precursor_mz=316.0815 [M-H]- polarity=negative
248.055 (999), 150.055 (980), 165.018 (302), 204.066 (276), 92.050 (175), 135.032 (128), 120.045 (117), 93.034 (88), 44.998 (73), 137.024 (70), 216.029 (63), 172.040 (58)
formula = C16H15NO6
precursor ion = C16H14NO6-
fragments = 248.055 C12H10NO5-; 204.066 C11H10NO3-; 165.018 C8H5O4-; 150.055 C8H8NO2-; 135.032 C7H5NO2-; 120.045 C7H6NO-; 93.034 C6H5O-; 92.050 C6H6N-
groups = carboxylic acid; ester; amide; methoxy; benzene ring
smiles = COC(=O)c1ccccc1NC(=O)C1C2C=CC(O2)C1C(=O)O
instrument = Orbitrap ID-X
collision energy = stepped or merged NCE 15/20/60
